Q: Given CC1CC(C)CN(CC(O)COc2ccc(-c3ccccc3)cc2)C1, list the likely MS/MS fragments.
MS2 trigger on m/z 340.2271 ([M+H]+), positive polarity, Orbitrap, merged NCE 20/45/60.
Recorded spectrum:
55.054:79 83.085:62 112.112:111 126.127:442 137.060:48 138.127:42 152.143:151 154.159:53 165.091:48 170.154:89 209.096:32 340.227:999
